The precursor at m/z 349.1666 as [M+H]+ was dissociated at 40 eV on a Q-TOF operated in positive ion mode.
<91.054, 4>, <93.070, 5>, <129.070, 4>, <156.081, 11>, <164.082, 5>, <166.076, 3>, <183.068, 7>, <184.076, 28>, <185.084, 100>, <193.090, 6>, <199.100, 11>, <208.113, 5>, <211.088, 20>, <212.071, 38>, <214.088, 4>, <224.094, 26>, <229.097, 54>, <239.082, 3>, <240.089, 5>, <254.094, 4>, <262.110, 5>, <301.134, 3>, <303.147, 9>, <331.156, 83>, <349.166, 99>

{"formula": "C20H20N4O2", "fragments": "331.156 C20H19N4O+, 229.097 C13H13N2O2+, 212.071 C13H10NO2+", "smiles": "Cc1ccc(C(=O)Nc2[nH]nc(C3CC3)c2C)cc1Oc1ccncc1"}
